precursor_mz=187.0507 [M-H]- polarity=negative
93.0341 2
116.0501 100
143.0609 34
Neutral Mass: 188.0586
Formula: C10H8N2O2
Rdbe: 8
Smiles: O=C(O)c1ccccc1-c1cn[nH]c1
Name: 2-(1H-pyrazol-4-yl)benzoic acid
Instrument: Orbitrap ID-X
Collision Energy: NCE 30
